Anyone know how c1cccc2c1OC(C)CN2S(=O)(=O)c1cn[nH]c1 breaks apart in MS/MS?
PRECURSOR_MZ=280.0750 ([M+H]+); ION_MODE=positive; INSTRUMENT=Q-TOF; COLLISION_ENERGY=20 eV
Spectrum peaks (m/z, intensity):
<pre>
120.0454: 7.0 [C7H6NO+]
120.0819: 5.3 [C8H10N+]
131.0497: 4.9 [C9H7O+]
133.0076: 81.1 [C3H5N2O2S+]
133.0535: 2.4 [C8H7NO+]
148.0766: 100.0 [C9H10NO+]
280.0758: 43.4 [C12H14N3O3S+]
</pre>
